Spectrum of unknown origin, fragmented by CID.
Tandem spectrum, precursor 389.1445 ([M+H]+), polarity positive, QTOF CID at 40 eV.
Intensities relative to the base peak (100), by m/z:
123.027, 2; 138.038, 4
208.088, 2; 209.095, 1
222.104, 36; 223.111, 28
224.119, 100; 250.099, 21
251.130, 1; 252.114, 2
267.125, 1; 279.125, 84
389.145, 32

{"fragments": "279.125 C16H15N4O+; 250.099 C15H12N3O+; 224.119 C14H14N3+; 222.104 C14H12N3+; 138.038 C7H8NS+", "formula": "C22H20N4OS", "rdbe": "15", "smiles": "c1(C)nn(C)c2nc(-c3ccccc3)cc(C(=O)N3CCc4sccc4C3)c12"}
